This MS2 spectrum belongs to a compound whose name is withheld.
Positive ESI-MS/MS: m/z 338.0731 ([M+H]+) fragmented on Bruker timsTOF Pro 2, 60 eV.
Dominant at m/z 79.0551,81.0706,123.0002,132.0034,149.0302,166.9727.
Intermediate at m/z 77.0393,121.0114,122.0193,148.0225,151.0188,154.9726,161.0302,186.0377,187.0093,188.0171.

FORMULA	C15H16ClN3O2S
SMILES	CCC1CCC(C(=O)Nc2cccc(-c3nnsc3Cl)c2)O1
